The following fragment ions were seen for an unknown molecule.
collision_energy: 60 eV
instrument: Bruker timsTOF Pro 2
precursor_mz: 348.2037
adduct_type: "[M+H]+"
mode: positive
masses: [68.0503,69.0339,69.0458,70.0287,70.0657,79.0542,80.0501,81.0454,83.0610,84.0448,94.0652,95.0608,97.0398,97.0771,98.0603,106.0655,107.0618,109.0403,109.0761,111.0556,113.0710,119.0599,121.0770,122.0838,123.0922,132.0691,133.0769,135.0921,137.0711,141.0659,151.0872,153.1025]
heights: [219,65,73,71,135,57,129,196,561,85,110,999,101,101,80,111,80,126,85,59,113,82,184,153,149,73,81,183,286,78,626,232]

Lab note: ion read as [M+H]+, so M = 348.2037 - 1.0073 = 347.1964 Da.
Mass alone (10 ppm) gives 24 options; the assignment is C17H25N5O3, error +2.0 ppm, RDBE 8.
Going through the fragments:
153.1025 C8H13N2O+, loss of C9H13N3O2
151.0872 C8H11N2O+, loss of C9H15N3O2
137.0711 C7H9N2O+, loss of C10H17N3O2
95.0608 C5H7N2+, loss of C12H19N3O3
83.0610 C4H7N2+, loss of C13H19N3O3
81.0454 C4H5N2+, loss of C13H21N3O3
68.0503 C4H6N+, loss of C13H20N4O3
Explained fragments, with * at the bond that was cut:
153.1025 *C1CCOC1c1ccnn1C
151.0872 *C1CCOC1c1ccnn1C
95.0608 *C(*)c1ccnn1C
83.0610 *c1ccnn1C
Pretty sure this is CCc1noc(COC2CN(CC3CCOC3c3ccnn3C)C2)n1 - formula checks out as C17H25N5O3.
